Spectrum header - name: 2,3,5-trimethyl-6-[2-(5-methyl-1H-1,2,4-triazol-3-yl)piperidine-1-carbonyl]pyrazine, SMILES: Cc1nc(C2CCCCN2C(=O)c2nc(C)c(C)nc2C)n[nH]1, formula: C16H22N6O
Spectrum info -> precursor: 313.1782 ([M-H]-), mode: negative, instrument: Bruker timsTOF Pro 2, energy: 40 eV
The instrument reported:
'95.0487': 2 C6H7O-
'121.0640': 6
'121.0756': 6 C7H9N2-
'122.0715': 2 C6H8N3-
'132.0571': 40 C7H6N3-
'134.0720': 3 C7H8N3-
'146.0722': 7 C8H8N3-
'148.0883': 100 C8H10N3-
'164.0823': 5 C8H10N3O-
'165.1159': 2 C8H13N4-
'191.0938': 15 C9H11N4O-
Collision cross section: 180.9
